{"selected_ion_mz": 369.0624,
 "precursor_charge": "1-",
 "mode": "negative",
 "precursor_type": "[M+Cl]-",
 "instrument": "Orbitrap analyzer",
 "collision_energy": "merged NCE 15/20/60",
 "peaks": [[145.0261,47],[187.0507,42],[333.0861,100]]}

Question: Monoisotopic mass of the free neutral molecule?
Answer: 334.0929
Question: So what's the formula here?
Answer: C17H13F3N2O2
Question: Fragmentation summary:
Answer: 333.0861 C17H12F3N2O2-
Question: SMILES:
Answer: CN1C(=O)Cc2cc(NC(=O)c3ccccc3C(F)(F)F)ccc21
